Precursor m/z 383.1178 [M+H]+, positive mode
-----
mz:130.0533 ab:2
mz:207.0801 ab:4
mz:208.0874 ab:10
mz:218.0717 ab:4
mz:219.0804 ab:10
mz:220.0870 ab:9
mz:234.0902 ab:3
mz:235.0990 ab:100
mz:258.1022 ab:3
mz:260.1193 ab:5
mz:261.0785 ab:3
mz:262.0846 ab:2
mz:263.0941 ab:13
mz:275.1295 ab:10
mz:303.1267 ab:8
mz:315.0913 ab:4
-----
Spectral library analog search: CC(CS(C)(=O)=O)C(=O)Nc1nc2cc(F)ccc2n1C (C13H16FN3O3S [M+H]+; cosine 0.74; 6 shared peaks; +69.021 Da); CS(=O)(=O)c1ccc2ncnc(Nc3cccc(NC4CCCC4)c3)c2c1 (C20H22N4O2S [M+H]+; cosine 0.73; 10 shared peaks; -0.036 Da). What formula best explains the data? C19H18N4O3S. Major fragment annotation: 315.0913 C15H15N4O2S+, 275.1295 C17H15N4+, 263.0941 C15H11N4O+, 261.0785 C15H9N4O+, 235.0990 C14H11N4+, 220.0870 C14H10N3+, 218.0717 C14H8N3+. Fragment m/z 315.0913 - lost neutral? C4H4O. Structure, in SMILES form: CS(=O)(=O)c1ccc2ncnc(Nc3cccc(NC(=O)C4CC4)c3)c2c1. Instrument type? Bruker timsTOF Pro 2. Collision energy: 60 eV. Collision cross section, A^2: 201.1.
